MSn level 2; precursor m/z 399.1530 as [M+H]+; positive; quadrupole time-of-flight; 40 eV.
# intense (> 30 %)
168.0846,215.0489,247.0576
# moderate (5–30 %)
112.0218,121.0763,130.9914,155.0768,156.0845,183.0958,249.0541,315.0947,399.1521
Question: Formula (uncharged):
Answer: C17H26N4O3S2
Question: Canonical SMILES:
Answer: CC(C)(C)c1csc(CCNS(=O)(=O)c2cnn(C3CCOCC3)c2)n1
